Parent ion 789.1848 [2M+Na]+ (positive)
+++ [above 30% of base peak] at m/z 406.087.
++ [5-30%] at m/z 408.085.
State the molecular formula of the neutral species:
C16H21N3O4S2
Instrument:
Bruker timsTOF Pro 2
CE:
60 eV
Collision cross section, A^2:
268.8
